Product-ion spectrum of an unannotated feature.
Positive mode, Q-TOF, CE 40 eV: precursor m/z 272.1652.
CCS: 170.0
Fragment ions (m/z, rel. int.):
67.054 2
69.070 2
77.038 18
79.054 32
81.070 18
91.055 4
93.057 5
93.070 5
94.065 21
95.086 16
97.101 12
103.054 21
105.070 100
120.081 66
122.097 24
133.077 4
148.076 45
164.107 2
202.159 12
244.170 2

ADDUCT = [M+H-H2O]+
FORMULA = C17H23NO3
GROUPS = carboxylic acid, amide, benzene ring
SMILES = CCc1cccc(NC(=O)CC2(C(=O)O)CCCCC2)c1
